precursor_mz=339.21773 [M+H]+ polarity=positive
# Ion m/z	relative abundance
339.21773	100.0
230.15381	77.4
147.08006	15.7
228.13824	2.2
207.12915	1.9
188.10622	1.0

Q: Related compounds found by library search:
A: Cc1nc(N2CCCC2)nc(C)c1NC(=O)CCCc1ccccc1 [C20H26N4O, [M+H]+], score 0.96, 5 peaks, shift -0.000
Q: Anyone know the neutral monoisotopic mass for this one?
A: 338.2107
Q: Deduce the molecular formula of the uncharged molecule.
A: C20H26N4O
Q: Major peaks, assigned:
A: 230.15381 C15H20NO+, 147.08006 C10H11O+
Q: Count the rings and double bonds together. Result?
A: 10
Q: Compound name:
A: N-{1-[2-(2,3-dihydro-1-benzofuran-5-yl)ethyl]piperidin-4-yl}-N-methylpyrimidin-4-amine
Q: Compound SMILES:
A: CN(c1ccncn1)C1CCN(CCc2ccc3c(c2)CCO3)CC1
Q: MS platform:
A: Orbitrap ID-X
Q: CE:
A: NCE 20
